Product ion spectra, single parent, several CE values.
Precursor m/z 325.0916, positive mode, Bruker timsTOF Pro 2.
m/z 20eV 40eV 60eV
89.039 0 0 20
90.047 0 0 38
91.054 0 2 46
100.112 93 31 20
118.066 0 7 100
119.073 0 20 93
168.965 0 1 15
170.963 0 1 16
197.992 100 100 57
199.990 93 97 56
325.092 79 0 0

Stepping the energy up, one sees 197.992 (C8H9BrN+) lose its lead to 118.066 (C8H8N+).
{"adduct": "[M+H]+", "formula": "C15H21BrN2O", "smiles": "Cc1cc(NCC(=O)N2CCCCCC2)ccc1Br", "name": "1-(azepan-1-yl)-2-[(4-bromo-3-methylphenyl)amino]ethan-1-one"}
